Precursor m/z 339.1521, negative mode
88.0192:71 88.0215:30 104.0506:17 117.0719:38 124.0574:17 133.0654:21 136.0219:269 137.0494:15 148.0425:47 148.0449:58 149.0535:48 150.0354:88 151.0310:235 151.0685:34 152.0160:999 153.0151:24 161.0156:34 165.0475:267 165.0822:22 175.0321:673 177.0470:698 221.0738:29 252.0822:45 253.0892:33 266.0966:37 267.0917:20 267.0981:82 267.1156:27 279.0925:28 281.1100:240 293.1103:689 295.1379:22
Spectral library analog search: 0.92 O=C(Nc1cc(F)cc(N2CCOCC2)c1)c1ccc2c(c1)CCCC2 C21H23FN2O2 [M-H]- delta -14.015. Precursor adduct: [M-H]-. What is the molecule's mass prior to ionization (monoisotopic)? 340.1587. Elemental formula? C20H21FN2O2. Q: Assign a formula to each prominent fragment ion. 293.1103 C18H14FN2O-, 177.0470 C9H6FN2O-, 175.0321 C9H4FN2O-, 165.0475 C8H6FN2O-, 136.0219 C7H3FNO-. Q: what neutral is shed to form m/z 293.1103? C2H6O. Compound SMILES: O=C(Nc1cc(F)cc(N2CCOCC2)c1)c1ccc2c(c1)CCC2. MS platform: Bruker timsTOF Pro 2. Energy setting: 60 eV. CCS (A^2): 193.3.
